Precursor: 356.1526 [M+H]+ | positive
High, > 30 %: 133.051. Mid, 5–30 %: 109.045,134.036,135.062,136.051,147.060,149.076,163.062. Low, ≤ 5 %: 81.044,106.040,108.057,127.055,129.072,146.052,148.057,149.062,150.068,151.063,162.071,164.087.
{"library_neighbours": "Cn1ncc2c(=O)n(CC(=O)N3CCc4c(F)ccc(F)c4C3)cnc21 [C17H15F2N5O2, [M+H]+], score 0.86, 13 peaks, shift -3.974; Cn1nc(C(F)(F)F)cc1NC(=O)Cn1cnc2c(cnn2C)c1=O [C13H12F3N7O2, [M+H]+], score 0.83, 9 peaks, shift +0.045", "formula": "C18H18FN5O2", "rdbe": "12", "smiles": "CC1c2c(F)cccc2CCN1C(=O)Cn1cnc2c(cnn2C)c1=O", "instrument": "Bruker timsTOF Pro 2", "collision_energy": "60 eV", "ccs": "182.5"}
